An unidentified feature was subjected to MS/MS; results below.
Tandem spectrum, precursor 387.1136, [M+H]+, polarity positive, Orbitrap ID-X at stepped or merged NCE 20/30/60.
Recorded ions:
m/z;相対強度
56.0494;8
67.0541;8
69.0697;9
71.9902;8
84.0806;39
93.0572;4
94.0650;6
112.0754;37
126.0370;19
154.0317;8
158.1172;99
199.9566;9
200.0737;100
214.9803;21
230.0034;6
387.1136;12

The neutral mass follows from [M+H]+ as 387.1136 - 1.0073 = 386.1063 Da.
formula_candidates=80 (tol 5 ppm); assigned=C17H23ClN2O4S; error=-1.0 ppm; rdbe=7
Which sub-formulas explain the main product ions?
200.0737 C9H14NO2S+, loss of C8H10ClNO2
158.1172 C8H16NO2+, loss of C9H8ClNO2S
126.0370 C6H8NS+, loss of C11H16ClNO4
112.0754 C6H10NO+, loss of C11H14ClNO3S
84.0806 C5H10N+, loss of C12H14ClNO4S; tetrahydropyridinium (piperidine type)
71.9902 C2H2NS+, loss of C15H22ClNO4
69.0697 C5H9+, loss of C12H15ClN2O4S
Answer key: ethyl 1-[(4-chloro-2,5-dimethoxyphenyl)carbamothioyl]piperidine-4-carboxylate (C17H23ClN2O4S); SMILES C(=O)(OCC)C1CCN(C(=S)Nc2cc(OC)c(Cl)cc2OC)CC1
